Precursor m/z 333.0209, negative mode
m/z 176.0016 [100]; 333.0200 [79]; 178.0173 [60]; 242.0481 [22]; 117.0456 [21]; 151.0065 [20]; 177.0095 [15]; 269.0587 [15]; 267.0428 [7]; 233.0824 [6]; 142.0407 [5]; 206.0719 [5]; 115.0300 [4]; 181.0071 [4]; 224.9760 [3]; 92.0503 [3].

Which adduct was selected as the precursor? [M-H]-
Give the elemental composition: C14H11ClN4O2S
Proposed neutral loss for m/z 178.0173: C6H5NO2S
Annotated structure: n1cc(NS(=O)(=O)c2ccc(N)cc2)nc2cccc(Cl)c12
Which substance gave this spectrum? Chlorsulfaquinoxaline
MS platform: Orbitrap ID-X
Collision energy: NCE 45
